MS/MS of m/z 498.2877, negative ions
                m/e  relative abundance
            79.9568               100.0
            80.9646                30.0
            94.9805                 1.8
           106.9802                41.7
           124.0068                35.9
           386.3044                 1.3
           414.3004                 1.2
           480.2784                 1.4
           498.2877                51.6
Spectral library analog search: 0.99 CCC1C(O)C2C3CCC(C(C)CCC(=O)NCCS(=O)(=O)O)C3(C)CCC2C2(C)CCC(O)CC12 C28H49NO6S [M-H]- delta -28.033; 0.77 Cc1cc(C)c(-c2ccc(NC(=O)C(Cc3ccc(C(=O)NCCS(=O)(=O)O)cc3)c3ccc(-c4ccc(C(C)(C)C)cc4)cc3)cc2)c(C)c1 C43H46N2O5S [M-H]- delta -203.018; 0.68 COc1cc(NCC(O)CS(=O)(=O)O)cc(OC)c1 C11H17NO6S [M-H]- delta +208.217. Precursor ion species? [M-H]-. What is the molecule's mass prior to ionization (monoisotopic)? 499.2968. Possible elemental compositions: C26H45NO6S (-3.6 ppm), C22H41F4N5OS (-3.6 ppm), C19H45N7O4S2 (-4.9 ppm); 51 CHNOPSFCl formulas within 5 ppm. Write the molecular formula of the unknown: C26H45NO6S. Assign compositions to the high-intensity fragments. 124.0068 C2H6NO3S-, 106.9802 C2H3O3S-, 80.9646 HO3S-, 79.9568 O3S-. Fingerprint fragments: 124.0068 = taurine; 79.9568 = SO3 radical anion. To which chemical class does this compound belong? Bile acids, alcohols and derivatives. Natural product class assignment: Terpenoids > Steroids. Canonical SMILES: CC(CCC(=O)NCCS(=O)(=O)O)C1CCC2C3C(O)CC4CC(O)CCC4(C)C3CCC12C. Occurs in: Homo sapiens. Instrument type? Orbitrap ID-X. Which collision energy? NCE 75.
